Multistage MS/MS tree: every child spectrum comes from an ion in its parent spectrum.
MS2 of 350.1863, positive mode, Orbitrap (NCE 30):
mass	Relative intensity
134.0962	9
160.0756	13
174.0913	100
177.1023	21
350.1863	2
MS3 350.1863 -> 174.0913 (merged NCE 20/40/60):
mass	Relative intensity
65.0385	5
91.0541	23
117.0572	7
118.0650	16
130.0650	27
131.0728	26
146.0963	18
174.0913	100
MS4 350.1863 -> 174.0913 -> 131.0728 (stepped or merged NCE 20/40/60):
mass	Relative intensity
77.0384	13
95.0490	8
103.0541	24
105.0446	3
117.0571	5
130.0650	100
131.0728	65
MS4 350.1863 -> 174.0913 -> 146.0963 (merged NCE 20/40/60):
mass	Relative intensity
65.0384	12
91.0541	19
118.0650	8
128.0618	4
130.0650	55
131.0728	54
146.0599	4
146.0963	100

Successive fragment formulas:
C21H24N3O2+ -(C10H12N2O)-> C11H12NO+ -(C2H3O)-> C9H9N+
C21H24N3O2+ -(C10H12N2O)-> C11H12NO+ -(CO)-> C10H12N+
Question: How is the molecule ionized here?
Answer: [M+H]+
Question: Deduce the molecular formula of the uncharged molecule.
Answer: C21H23N3O2
Question: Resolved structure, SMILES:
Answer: Cc1ccc(N2CC(NC(=O)N3CCCc4ccccc43)CC2=O)cc1
